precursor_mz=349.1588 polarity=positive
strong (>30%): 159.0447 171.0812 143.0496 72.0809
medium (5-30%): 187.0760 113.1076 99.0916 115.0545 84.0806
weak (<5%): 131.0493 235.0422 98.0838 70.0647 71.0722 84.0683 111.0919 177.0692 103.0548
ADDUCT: [M+H]+
FORMULA: C18H24N2O3S
FRAGMENTS: 171.0812 C12H11O+; 143.0496 C10H7O+; 113.1076 C6H13N2+; 99.0916 C5H11N2+; 72.0809 C4H10N+
GROUPS: tertiary amine; sulfonamide; benzene ring; piperazine
SMILES: CCOc1ccc(S(=O)(=O)N2CCN(CC)CC2)c2ccccc12
INSTRUMENT: Bruker timsTOF Pro 2
COLLISION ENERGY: 40 eV
CCS: 183.1
